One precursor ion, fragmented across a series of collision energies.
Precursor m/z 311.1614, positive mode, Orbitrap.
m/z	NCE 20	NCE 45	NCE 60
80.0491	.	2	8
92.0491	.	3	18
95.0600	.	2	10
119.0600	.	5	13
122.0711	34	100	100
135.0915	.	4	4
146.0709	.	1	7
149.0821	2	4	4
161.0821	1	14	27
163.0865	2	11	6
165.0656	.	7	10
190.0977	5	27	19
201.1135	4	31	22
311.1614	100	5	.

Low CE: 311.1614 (C16H19N6O+) most intense. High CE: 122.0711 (C6H8N3+) most intense.
Which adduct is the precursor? [M+H]+. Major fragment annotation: 201.1135 C11H13N4+; 190.0977 C10H12N3O+; 161.0821 C8H9N4+; 122.0711 C6H8N3+; 119.0600 C7H7N2+. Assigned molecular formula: C16H18N6O. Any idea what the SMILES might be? O=C(c1cc2c(nn1)CCC2)N1CCN(c2ncccn2)CC1.
